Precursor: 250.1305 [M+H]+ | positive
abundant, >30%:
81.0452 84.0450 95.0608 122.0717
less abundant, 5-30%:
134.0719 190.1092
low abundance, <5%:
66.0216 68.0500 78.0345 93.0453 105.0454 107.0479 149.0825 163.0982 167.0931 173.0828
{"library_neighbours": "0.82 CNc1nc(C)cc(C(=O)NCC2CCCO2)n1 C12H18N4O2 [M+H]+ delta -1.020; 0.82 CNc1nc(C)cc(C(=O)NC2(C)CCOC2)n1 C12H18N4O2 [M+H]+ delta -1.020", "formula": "C11H15N5O2", "fragments": "122.0717 C6H8N3+, 95.0608 C5H7N2+, 84.0450 C4H6NO+", "smiles": "CNc1nc(C)cc(C(=O)NC2CNC(=O)C2)n1", "instrument": "Bruker timsTOF Pro 2", "collision_energy": "40 eV", "ccs": "167.0"}
